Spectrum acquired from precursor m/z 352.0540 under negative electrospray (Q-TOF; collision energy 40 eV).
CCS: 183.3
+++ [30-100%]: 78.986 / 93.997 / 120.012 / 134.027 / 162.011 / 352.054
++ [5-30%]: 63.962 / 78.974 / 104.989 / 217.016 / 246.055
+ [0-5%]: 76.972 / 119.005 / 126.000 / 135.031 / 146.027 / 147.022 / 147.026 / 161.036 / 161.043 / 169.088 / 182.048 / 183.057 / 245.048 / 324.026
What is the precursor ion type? [M-H]-
Determine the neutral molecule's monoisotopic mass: 353.0601
Looking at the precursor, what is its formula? C15H15ClN3O3S-
Dominant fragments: 217.016 C11H6ClN2O-, 162.011 C9H5ClN-, 134.027 C4H8NO2S-, 120.012 C3H6NO2S-, 93.997 CH4NO2S-, 78.986 CH3O2S-, 78.974 HNO2S-, 63.962 O2S-
What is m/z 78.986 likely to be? CH3O2S-
What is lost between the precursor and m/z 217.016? C4H9NO2S
Suggest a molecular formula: C15H16ClN3O3S
Count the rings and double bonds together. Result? 9
Substructures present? amide, sulfonamide, benzene ring, pyridine, pyrrolidine, aryl chloride
Library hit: N-[1-(5-chloroquinoline-8-carbonyl)pyrrolidin-3-yl]methanesulfonamide
Write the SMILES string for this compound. CS(=O)(=O)NC1CCN(C(=O)c2ccc(Cl)c3cccnc23)C1
